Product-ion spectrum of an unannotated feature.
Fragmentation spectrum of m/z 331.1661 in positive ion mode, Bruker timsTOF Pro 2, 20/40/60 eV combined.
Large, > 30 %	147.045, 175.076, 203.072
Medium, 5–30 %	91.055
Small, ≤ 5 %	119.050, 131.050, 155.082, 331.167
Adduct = [M+H]+
Formula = C18H22N2O4
Smiles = CCOc1ccc2c(c1)C=C(C(=O)NC1CCCCNC1=O)CO2
